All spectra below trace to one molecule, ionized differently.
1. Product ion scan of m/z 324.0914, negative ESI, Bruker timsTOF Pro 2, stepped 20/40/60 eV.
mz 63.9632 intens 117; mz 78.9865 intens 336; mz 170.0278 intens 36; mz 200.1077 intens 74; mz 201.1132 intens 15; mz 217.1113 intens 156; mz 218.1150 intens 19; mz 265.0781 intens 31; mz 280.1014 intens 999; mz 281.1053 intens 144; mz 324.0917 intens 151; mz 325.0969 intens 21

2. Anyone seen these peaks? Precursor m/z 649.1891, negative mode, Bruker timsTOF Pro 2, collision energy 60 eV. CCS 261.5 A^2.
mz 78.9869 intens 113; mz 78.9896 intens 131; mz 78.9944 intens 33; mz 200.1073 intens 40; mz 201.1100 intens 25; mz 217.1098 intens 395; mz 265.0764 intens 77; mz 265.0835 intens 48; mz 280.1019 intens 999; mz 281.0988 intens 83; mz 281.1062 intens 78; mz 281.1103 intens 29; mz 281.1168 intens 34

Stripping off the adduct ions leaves 325.0987 from 324.0914 as [M-H]-; 325.0982 from 649.1891 as [2M-H]-.
- Which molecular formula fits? C15H19NO5S
- Annotate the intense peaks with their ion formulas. from the [2M-H]- precursor, 280.1019 C14H18NO3S-, 200.1073 C13H14NO-, 78.9869 CH3O2S-
- Annotation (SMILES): C(C(=O)Nc1cc(C(=O)O)cc(S(C)(=O)=O)c1)C(C)C1CC1
